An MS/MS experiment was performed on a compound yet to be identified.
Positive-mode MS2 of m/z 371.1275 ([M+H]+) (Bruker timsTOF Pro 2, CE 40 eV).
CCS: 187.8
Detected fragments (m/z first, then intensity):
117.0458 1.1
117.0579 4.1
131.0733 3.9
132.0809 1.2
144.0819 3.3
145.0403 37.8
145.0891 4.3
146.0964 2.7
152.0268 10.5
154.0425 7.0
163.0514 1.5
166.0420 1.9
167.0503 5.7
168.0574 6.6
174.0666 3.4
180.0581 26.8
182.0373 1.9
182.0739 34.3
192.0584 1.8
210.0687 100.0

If [M+H]+ is correct, the neutral compound is 371.1275 - 1.0073 = 370.1202 Da.
Accurate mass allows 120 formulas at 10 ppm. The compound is C19H19ClN4O2 (+1.5 ppm, 12 rings plus double bonds).
Product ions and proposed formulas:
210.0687 C11H13ClNO+, loss of C8H7N3O
182.0739 C10H13ClN+, loss of C9H7N3O2
180.0581 C10H11ClN+, loss of C9H9N3O2
168.0574 C9H11ClN+, loss of C10H9N3O2
154.0425 C8H9ClN+, loss of C11H11N3O2
152.0268 C8H7ClN+, loss of C11H13N3O2
145.0891 C10H11N+, loss of C9H9ClN3O2
145.0403 C8H5N2O+, loss of C11H15ClN2O
117.0579 C8H7N+, loss of C11H13ClN3O2
Substructures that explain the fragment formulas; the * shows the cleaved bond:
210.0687 *Cc1cc(Cl)ccc1N1CCOCC1
145.0403 *C(=O)c1cn2ccccc2n1
We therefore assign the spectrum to O=C(NCc1cc(Cl)ccc1N1CCOCC1)c1cn2ccccc2n1, a compound of formula C19H19ClN4O2.
